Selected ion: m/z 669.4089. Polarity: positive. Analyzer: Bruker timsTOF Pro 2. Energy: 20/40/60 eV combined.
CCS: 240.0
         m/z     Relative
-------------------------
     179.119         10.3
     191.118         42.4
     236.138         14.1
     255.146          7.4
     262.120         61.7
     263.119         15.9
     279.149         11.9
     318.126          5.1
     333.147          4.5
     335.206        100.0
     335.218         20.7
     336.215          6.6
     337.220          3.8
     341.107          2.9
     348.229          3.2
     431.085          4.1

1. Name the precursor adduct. [2M+H]+
2. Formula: C17H26N4O3
3. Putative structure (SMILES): Cc1ccc(C(=O)N(C)C)cc1NCC(=O)NC(=O)NC(C)(C)C
